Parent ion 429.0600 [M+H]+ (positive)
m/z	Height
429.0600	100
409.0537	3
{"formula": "C18H10F6N4S", "precursor_ion": "C18H11F6N4S+", "smiles": "n1c(-c2c(C(F)(F)F)nc3ccccn23)csc1Nc1ccc(C(F)(F)F)cc1", "name": "Antitumor Compound 1", "instrument": "Orbitrap ID-X", "collision_energy": "NCE 20%"}
